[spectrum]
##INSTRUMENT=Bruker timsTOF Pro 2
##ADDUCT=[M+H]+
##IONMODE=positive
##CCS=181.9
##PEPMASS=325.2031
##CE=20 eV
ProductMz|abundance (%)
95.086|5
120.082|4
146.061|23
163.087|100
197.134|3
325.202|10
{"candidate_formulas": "C19H24N4O (+2.5 ppm), C9H25FN10S (-3.1 ppm), C19H32S2 (+3.9 ppm), C12H21FN10 (+7.3 ppm), C16H28N4OS (-7.9 ppm); 24 CHNOPSFCl formulas within 10 ppm", "formula": "C19H24N4O", "precursor_ion": "C19H25N4O+", "smiles": "O=C(NCc1ccc(Cn2cccn2)cc1)NC(C1CC1)C1CC1", "name": "3-(dicyclopropylmethyl)-1-({4-[(1H-pyrazol-1-yl)methyl]phenyl}methyl)urea"}
